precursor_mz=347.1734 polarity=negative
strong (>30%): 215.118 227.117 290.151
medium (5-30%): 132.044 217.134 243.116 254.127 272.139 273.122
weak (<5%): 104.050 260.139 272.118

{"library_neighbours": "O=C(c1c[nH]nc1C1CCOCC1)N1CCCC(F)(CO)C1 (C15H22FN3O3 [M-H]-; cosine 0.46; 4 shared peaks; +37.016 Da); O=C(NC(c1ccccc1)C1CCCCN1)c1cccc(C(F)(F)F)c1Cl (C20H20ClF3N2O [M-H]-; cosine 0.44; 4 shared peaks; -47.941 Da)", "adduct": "[M-H]-", "formula": "C17H24N4O4", "groups": "amide; imide; alcohol; aniline nitrogen; urea; benzene ring; piperidine", "name": "1-[2-({3-[4-(hydroxymethyl)piperidine-1-carbonyl]phenyl}amino)acetyl]-3-methylurea", "smiles": "CNC(=O)NC(=O)CNc1cccc(C(=O)N2CCC(CO)CC2)c1", "instrument": "Bruker timsTOF Pro 2", "collision_energy": "40 eV", "ccs": "179.6"}
